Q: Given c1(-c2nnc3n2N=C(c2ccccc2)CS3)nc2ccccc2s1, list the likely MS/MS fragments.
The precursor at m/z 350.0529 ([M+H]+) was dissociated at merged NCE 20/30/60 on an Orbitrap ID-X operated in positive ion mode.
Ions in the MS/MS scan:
strong (>30%): 160.0089 161.0167 247.0107 350.0523
medium (5-30%): 177.9780 188.0277
weak (<5%): 178.9858 219.0047
